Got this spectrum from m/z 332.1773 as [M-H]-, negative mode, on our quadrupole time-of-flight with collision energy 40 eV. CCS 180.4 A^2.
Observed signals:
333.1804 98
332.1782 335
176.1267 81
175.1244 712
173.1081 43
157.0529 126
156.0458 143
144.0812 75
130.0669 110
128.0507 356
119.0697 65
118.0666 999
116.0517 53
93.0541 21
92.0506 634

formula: C21H23N3O
smiles: [nH]1cc(CC(=O)N2CCC(Nc3ccccc3)CC2)c2ccccc12
name: 2-(1H-indol-3-yl)-1-[4-(phenylamino)piperidin-1-yl]ethan-1-one
